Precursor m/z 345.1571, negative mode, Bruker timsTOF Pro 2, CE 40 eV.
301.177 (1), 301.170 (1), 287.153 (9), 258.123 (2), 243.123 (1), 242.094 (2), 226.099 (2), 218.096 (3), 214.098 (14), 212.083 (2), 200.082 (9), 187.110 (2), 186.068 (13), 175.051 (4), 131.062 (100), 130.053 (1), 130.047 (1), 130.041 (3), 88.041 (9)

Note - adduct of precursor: [M-H]-. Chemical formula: C17H22N4O4. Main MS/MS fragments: 287.153 C15H19N4O2-; 214.098 C12H12N3O-; 186.068 C10H8N3O-; 131.062 C8H7N2-; 88.041 C3H6NO2-. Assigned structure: Cc1ccc2[nH]nc(C(=O)N3CCOC(CN(C)CC(=O)O)C3)c2c1.
